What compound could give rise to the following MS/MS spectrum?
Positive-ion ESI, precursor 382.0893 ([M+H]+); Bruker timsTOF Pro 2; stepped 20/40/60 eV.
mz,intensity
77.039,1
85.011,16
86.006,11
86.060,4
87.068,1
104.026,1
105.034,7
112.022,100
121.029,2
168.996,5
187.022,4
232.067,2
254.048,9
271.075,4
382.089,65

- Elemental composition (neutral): C16H19N3O4S2
- Predicted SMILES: CC(NC(=O)c1cccc(S(=O)(=O)N2CCOCC2)c1)c1cncs1
- Name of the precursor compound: 3-(morpholine-4-sulfonyl)-N-[(1S)-1-(1,3-thiazol-5-yl)ethyl]benzamide
